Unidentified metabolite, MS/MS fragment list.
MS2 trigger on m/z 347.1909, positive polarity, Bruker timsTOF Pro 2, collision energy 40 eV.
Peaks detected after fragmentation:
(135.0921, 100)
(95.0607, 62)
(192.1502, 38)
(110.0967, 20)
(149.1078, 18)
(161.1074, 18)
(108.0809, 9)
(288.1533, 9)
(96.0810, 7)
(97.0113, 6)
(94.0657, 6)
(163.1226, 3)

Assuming [M+H]+, subtracting the adduct gives 347.1909 - 1.0073 = 346.1836 Da for the neutral.
formula_candidates=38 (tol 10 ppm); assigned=C18H26N4OS; error=+2.6 ppm; rdbe=8
What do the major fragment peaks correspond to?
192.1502 C11H18N3+, loss of C7H9NOS
161.1074 C10H13N2+, loss of C8H14N2OS
149.1078 C9H13N2+, loss of C9H14N2OS
135.0921 C8H11N2+, loss of C10H16N2OS
110.0967 C7H12N+, loss of C11H15N3OS
108.0809 C7H10N+, loss of C11H17N3OS
95.0607 C5H7N2+, loss of C13H20N2OS
With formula C18H26N4OS, the structure that explains the spectrum is CN(CC1CCCN(C)C1c1cnn(C)c1)C(=O)Cc1cccs1.
